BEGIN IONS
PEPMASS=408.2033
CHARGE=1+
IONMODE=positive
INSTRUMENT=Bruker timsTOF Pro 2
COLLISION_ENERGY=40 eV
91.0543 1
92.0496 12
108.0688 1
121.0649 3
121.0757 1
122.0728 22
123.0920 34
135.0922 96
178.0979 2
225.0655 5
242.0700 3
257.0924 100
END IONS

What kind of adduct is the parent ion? [M+H]+. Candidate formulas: C22H25N5O3 (+0.7 ppm), C15H31ClN7O2P (-1.3 ppm), C11H31ClFN9O2S (-8.3 ppm), C19H27ClFN7 (-9.9 ppm); 88 CHNOPSFCl formulas within 10 ppm. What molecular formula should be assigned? C22H25N5O3. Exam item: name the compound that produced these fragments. 1-{[2-(dimethylamino)pyridin-3-yl]methyl}-3-[6-(2-methoxy-4-methylphenoxy)pyridin-3-yl]urea. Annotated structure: COc1cc(C)ccc1Oc1ccc(NC(=O)NCc2cccnc2N(C)C)cn1.
